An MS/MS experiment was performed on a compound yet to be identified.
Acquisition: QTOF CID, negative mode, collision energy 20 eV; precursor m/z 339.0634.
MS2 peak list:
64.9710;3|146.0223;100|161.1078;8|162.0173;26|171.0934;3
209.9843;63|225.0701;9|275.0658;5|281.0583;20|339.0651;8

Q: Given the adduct [M-H]-, what is the neutral mass? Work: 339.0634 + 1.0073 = 340.0707 Da.
114 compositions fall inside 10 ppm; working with C12H15F3N2O4S (+0.6 ppm; RDBE 5).
Which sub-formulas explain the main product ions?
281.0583 C10H12F3N2O2S-, loss of C2H2O2
225.0701 C10H13N2O2S-, loss of C2HF3O2
209.9843 C6H3F3NO2S-, loss of C6H11NO2
146.0223 C6H3F3N-, loss of C6H11NO4S
64.9710 HO2S-, loss of C12H13F3N2O2
Give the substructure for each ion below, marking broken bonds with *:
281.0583 *N(C(C)CC)S(=O)(=O)c1cnccc1C(F)(F)F
225.0701 *CN(C(C)CC)S(=O)(=O)c1cnccc1*
209.9843 *S(=O)(=O)c1cnccc1C(F)(F)F
146.0223 *c1cnccc1C(F)(F)F
Everything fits 2-[N-(butan-2-yl)-4-(trifluoromethyl)pyridine-3-sulfonamido]acetic acid, C12H15F3N2O4S, SMILES C(C(=O)O)N(C(C)CC)S(=O)(=O)c1cnccc1C(F)(F)F.
